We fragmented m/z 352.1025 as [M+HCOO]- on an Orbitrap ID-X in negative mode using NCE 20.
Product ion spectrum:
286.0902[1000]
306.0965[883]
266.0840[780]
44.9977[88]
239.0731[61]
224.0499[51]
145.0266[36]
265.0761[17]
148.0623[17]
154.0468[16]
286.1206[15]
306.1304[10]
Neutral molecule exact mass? 307.1045. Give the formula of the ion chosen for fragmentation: C15H13F3N5O2-. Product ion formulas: 306.0965 C14H11F3N5-; 286.0902 C14H10F2N5-; 266.0840 C14H9FN5-; 145.0266 C7H4F3-. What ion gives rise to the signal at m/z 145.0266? C7H4F3-. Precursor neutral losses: CH2O2 (formic acid from the adduct) to 306.0965. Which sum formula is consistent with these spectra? C14H12F3N5. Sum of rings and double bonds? 10. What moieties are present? aniline nitrogen; benzene ring; pyrazole; pyrimidine; aryl fluoride. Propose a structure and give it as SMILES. c1(F)c(F)ccc(CCNc2ncnc3c2cnn3C)c1F.
